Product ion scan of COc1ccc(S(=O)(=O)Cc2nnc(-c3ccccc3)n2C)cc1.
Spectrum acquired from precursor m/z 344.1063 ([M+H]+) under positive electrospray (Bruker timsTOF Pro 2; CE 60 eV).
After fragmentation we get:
Product m/z        Int.  Annotation
===================================
   172.0877         100   C10H10N3+
   131.0610           5
   118.0662           3
   116.0503           2
   104.0502           6
